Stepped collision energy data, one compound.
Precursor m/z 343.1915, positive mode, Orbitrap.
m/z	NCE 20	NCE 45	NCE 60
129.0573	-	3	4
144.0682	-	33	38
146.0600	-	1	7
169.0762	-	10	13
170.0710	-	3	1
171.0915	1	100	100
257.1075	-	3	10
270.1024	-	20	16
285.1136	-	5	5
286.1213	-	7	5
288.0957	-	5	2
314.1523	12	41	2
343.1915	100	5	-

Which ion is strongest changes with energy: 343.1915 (C22H23N4+) at the low end, 171.0915 (C11H11N2+) at the high end.
Adduct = [M+H]+
Formula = C22H22N4
Smiles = CCn1c(=NN=c2ccc3ccccc3n2CC)ccc2ccccc21
